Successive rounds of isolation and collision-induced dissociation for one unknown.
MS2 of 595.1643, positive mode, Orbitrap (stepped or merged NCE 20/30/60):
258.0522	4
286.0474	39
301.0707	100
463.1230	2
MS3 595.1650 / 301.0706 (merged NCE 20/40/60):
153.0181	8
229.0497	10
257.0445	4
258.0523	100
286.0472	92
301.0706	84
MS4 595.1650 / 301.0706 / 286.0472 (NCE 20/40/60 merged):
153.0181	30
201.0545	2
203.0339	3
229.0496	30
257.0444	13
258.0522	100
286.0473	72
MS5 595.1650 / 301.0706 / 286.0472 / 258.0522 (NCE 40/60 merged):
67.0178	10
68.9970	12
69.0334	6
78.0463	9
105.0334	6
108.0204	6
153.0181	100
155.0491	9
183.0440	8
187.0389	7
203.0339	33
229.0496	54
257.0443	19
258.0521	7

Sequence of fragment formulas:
C27H31O15+, minus C11H18O9 gives C16H13O6+, minus CH3 gives C15H10O6+, minus CO gives C14H10O5+
Q: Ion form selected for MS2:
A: [M+H]+
Q: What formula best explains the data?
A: C27H30O15
Q: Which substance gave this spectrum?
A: 3'-Methoxyapiin
Q: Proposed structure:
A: COc1cc(-c2cc(=O)c3c(O)cc(OC4OC(CO)C(O)C(O)C4OC4OCC(O)(CO)C4O)cc3o2)ccc1O
